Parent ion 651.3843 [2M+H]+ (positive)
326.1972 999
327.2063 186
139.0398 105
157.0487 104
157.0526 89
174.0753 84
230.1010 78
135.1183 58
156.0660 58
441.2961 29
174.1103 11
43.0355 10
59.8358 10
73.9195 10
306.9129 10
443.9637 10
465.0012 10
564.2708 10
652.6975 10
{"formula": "C17H27NO5", "precursor_ion": "C34H55N2O10+", "smiles": "O=C(NC1CCOC2(CCCCC2)C1)C1=CC(O)C(O)C(O)C1", "instrument": "Bruker timsTOF Pro 2", "collision_energy": "stepped 20/40/60 eV", "ccs": "264.0"}
